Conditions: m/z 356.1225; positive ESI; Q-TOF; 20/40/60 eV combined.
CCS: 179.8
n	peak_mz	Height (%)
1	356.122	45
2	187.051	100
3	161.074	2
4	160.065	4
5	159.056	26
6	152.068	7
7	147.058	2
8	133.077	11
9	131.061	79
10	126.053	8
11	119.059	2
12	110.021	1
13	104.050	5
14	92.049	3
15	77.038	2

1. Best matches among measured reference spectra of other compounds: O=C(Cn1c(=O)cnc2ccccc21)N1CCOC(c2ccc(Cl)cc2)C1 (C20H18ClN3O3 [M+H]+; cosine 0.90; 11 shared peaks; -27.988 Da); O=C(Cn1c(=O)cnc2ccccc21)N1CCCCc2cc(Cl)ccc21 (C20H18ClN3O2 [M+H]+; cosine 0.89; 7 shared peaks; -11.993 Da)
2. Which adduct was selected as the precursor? [M+H]+
3. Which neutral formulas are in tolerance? C11H22N3O8P (+2.2 ppm), C16H16F3N3O3 (+2.4 ppm), C10H21ClF3N3O5 (+8.6 ppm), C9H21F3N3O6P (+9.1 ppm); 87 CHNOPSFCl formulas within 10 ppm
4. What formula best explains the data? C16H16F3N3O3
5. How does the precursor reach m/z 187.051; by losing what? C6H10F3NO
6. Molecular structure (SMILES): O=C(Cn1c(=O)cnc2ccccc21)N(CC(F)(F)F)C1CCOC1
